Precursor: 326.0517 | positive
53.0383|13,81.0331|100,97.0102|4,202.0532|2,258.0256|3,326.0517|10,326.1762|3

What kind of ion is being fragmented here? [M+H]+
Candidate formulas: C10H12FNO10 (-0.3 ppm), C14H15NO4S2 (+0.5 ppm), C17H12ClN3S (+1.2 ppm), C20H5F2N3 (-2.2 ppm), C9H15F4NO3S2 (+4.5 ppm); 43 CHNOPSFCl formulas within 5 ppm
From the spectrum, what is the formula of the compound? C14H15NO4S2
Fragment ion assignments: 97.0102 C5H5S+; 81.0331 C5H5O+; 53.0383 C4H5+
Functional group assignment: amide; sulfone; furan; thiophene
Compound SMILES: O=C(Cc1cccs1)N1CC(S(=O)(=O)Cc2ccco2)C1
Instrument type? Orbitrap ID-X
CE: NCE 20/30/60 merged
